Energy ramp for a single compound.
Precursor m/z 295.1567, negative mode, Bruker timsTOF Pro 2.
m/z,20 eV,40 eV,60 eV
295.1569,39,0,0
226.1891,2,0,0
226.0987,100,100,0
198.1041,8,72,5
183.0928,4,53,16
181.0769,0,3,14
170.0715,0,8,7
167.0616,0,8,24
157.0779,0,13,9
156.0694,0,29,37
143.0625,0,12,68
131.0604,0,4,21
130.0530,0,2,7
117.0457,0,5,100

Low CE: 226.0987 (C13H12N3O-) most intense. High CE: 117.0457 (C7H5N2-) most intense.
- Precursor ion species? [M-H]-
- Molecular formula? C17H20N4O
- Give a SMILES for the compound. CC(C)(C#N)C(=O)N1CCCCC1c1nc2ccccc2[nH]1
- Record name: 3-[2-(1H-1,3-benzodiazol-2-yl)piperidin-1-yl]-2,2-dimethyl-3-oxopropanenitrile
